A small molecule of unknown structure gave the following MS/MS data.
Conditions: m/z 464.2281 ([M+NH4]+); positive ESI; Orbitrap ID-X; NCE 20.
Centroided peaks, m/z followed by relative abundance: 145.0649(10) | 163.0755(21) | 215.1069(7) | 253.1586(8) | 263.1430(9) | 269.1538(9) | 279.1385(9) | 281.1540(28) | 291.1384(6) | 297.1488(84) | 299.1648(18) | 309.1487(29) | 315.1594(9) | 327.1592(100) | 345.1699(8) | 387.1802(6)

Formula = C24H30O8
Smiles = CC(=O)OCC12C(=O)CC(C)C3(CC(c4ccoc4)OC3OC(C)=O)C1CCCC21CO1
Name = Gnaphalidin
Reported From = Teucrium gnaphalodes
